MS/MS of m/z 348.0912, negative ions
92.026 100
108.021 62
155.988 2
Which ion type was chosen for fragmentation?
[M-H]-
Neutral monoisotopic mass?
349.0984
Molecular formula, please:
C17H19NO5S
Peak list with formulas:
92.026 C6H4O-
Library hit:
2-{4-[(2-ethylphenyl)(methyl)sulfamoyl]phenoxy}acetic acid
Deduced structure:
c1ccc(N(C)S(=O)(=O)c2ccc(OCC(=O)O)cc2)c(CC)c1
Instrument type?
Bruker timsTOF Pro 2
Which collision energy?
60 eV
Collision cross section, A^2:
178.5
